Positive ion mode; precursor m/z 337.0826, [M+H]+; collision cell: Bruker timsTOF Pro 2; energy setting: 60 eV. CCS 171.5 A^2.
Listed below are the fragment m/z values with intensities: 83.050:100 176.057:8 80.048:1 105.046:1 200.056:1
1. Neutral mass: 336.0755
2. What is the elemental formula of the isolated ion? C13H16F3N2O3S+
3. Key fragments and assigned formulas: 83.050 C5H7O+
4. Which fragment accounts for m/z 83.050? C5H7O+
5. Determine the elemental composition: C13H15F3N2O3S
6. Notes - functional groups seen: amide; aniline nitrogen; sulfonamide; benzene ring; trifluoromethyl
7. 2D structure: c1(C(F)(F)F)ccc(NS(C)(=O)=O)c(NC(=O)C2CC2C)c1
